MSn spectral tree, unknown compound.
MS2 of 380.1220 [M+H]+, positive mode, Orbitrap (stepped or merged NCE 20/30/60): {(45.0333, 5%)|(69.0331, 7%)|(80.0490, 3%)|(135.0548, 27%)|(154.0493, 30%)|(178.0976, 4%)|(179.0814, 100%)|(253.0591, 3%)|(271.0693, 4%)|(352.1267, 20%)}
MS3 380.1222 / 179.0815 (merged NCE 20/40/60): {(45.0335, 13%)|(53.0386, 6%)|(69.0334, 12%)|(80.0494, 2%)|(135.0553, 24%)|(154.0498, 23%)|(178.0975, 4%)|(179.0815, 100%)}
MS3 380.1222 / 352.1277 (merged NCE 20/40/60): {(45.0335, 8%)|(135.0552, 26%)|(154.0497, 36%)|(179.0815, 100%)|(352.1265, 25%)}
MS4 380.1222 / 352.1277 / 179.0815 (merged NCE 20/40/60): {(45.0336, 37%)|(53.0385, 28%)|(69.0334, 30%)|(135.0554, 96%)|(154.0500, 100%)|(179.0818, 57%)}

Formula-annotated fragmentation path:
C18H17F3N3O3+, minus C9H6F3NO gives C9H11N2O2+
C18H17F3N3O3+, minus CO gives C17H17F3N3O2+, minus C8H6F3N gives C9H11N2O2+
Suggest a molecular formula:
C18H16F3N3O3
Connectivity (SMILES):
c1(C(F)(F)F)ccc(C2C(=O)NCCN2C(=O)c2cc(C3CC3)on2)cc1
